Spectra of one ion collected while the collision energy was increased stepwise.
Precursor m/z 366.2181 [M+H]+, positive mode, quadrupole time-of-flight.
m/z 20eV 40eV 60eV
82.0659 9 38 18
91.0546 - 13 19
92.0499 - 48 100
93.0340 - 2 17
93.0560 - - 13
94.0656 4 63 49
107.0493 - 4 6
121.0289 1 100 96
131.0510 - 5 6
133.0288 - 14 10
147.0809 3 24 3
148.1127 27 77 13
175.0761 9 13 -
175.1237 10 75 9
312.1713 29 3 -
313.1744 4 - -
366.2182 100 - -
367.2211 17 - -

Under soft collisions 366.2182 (C22H28N3O2+) leads; under hard collisions 92.0499 (C6H6N+) leads.
Q: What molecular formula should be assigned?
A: C22H27N3O2
Q: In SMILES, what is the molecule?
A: O=C(NC1CCN(Cc2cccnc2)CC1)c1ccccc1OCC1CC1
